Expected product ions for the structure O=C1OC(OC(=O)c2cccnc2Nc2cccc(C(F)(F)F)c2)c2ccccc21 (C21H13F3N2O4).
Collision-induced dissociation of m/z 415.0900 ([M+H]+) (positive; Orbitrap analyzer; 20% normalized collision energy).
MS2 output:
119.085 25
133.028 100 C8H5O2+
265.059 3 C13H8F3N2O+
415.092 4
